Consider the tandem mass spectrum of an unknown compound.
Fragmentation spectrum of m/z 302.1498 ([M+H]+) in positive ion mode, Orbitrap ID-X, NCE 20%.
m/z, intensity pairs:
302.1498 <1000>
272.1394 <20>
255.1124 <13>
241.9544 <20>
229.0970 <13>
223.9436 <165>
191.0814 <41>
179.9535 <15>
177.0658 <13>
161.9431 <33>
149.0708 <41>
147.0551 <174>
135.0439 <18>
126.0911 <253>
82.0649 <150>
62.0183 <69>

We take [M+H]+, so the intact neutral weighs 302.1498 - 1.0073 = 301.1425 Da.
15 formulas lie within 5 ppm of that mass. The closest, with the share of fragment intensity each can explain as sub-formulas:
C16H19N3O3 -0.4 ppm, 71%
C9H19N9OS -2.7 ppm, 71%
C10H20N7O2P +3.0 ppm, 68%
C9H16FN9O2 +4.7 ppm, 68%
Fragment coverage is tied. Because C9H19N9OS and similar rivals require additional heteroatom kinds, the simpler C16H19N3O3 is chosen (-0.4 ppm; RDBE 9).
What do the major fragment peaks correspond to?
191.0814 C10H11N2O2+, loss of C6H9NO
149.0708 C8H9N2O+, loss of C8H11NO2
147.0551 C8H7N2O+, loss of C8H13NO2
82.0649 C5H8N+, loss of C11H12N2O3
The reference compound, O1CC(c2noc(CC3CCNCC3)n2)Oc2ccccc21, has the formula C16H19N3O3.
